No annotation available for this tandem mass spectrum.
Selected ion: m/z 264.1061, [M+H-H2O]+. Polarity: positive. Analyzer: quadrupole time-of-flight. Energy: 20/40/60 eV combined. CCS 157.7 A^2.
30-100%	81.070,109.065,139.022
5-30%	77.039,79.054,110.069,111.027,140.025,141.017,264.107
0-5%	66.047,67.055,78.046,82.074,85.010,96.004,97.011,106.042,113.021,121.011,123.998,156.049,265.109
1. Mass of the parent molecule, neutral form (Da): 281.1086
2. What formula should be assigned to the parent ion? C14H18NO2S+
3. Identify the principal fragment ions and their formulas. 139.022 C7H7OS+, 109.065 C7H9O+, 81.070 C6H9+
4. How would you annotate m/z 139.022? C7H7OS+
5. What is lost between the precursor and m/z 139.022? C7H11NO
6. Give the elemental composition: C14H19NO3S
7. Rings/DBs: 6
8. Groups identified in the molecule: carboxylic acid, amide, thiophene
9. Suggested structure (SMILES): CCc1ccsc1C(=O)NC1CCCCC1C(=O)O
